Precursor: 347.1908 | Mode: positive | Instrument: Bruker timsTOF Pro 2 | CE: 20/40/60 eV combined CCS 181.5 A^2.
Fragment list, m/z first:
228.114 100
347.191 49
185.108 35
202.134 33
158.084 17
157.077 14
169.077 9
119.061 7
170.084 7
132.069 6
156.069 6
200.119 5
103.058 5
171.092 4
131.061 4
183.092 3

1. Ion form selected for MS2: [M+H]+
2. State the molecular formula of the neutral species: C18H26N4OS
3. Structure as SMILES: CCC(CSC)NC(=O)N1CCC(c2nc3ccccc3[nH]2)CC1
